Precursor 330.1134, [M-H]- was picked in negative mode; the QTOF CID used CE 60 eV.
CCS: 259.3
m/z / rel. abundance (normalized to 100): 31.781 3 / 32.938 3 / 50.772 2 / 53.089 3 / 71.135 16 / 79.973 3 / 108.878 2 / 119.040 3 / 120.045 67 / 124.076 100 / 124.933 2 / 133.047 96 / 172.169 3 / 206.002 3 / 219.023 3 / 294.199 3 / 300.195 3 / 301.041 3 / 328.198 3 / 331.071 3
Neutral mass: 331.1220
Molecular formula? C18H18FNO4
Elemental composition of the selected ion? C18H17FNO4-
Major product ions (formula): 133.047 C9H6F-; 124.076 C7H10NO-; 120.045 C7H6NO-
Best-matching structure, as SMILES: Cc1oc(CN(C)C(=O)C2CC2c2ccc(F)cc2)cc1C(=O)O
